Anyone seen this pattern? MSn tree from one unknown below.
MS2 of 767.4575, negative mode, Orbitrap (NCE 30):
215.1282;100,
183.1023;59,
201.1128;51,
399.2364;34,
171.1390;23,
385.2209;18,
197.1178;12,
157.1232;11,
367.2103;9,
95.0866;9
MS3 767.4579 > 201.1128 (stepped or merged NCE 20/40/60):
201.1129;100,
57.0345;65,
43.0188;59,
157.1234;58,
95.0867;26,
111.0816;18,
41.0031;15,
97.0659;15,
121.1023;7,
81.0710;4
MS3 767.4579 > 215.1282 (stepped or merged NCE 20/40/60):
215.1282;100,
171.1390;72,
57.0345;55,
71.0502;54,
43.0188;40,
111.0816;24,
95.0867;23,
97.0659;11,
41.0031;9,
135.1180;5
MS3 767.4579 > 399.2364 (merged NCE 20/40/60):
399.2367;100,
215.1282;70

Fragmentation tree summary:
C41H67O13- -(C31H50O9)-> C10H17O4-
C41H67O13- -(C30H48O9)-> C11H19O4-
C41H67O13- -(C20H32O6)-> C21H35O7-
What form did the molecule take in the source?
[M-H]-
Assigned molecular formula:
C41H68O13
Write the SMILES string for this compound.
CCC(O)CC1CCC(C(C)C(=O)OC(C)CC2CCC(C(C)C(=O)OC(C)CC3CCC(C(C)C(=O)OC(C)CC4CCC(C(C)C(=O)O)O4)O3)O2)O1
